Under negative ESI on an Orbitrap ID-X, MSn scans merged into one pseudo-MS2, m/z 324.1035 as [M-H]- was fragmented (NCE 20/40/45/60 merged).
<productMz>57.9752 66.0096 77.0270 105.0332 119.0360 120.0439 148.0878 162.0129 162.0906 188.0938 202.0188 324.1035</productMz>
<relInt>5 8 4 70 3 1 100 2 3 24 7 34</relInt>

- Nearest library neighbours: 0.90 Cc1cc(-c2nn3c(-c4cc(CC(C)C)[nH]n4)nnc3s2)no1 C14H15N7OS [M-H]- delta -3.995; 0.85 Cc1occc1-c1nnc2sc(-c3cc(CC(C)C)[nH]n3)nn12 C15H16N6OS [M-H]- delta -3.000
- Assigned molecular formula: C15H15N7S
- Canonical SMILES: CC(C)Cc1cc(-c2nnc3sc(-c4ccncc4)nn23)n[nH]1
